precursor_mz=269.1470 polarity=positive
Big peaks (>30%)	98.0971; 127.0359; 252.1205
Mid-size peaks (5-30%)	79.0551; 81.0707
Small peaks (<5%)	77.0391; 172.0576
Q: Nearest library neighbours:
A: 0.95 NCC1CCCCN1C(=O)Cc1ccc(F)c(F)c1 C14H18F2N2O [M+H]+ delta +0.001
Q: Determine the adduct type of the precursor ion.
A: [M+H]+
Q: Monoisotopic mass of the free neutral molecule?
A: 268.1387
Q: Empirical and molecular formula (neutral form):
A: C14H18F2N2O
Q: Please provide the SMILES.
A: NCC1CCCCN1C(=O)Cc1ccc(F)cc1F
Q: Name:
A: 1-[2-(aminomethyl)piperidin-1-yl]-2-(2,4-difluorophenyl)ethan-1-one
Q: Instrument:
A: Bruker timsTOF Pro 2
Q: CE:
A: 40 eV
